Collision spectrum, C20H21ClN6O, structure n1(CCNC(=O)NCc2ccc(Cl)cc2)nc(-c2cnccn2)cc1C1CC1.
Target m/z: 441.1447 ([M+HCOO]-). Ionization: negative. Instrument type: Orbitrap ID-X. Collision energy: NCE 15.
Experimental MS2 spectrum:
strong (>30%): 44.9977 395.1387
medium (5-30%): 185.0826 441.1444
weak (<5%): 183.0322
